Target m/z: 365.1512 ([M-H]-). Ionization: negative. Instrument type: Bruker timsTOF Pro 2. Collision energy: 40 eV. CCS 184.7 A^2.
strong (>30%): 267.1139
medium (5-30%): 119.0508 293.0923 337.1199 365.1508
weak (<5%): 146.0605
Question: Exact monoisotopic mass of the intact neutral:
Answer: 366.1580
Question: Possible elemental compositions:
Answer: C21H22N2O4 (+1.4 ppm), C26H22O2 (-9.6 ppm), C17H32ClO2PS (+9.7 ppm); 82 CHNOPSFCl formulas within 10 ppm
Question: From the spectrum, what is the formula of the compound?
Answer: C21H22N2O4
Question: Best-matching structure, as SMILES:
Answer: O=C(Nc1cccc(C(=O)N2CCc3ccc(O)cc3C2)c1)C1CCCO1
